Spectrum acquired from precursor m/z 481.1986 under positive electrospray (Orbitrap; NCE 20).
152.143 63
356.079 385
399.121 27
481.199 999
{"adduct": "[M+H]+", "candidate_formulas": "C21H34F2N2O4S2 (-3.1 ppm), C26H29ClN4O3 (-3.1 ppm), C23H32N2O7S (-3.5 ppm), C15H34ClFN6O6S (-4.1 ppm), C16H26F2N8O7 (+4.3 ppm); 149 CHNOPSFCl formulas within 5 ppm", "formula": "C26H29ClN4O3", "smiles": "COC(=O)c1ccc2c(=O)n(-c3ccc(Cl)cc3)c(N3CCN(C4CCCCC4)CC3)nc2c1", "name": "methyl 3-(4-chlorophenyl)-2-(4-cyclohexylpiperazin-1-yl)-4-oxo-3,4-dihydroquinazoline-7-carboxylate"}
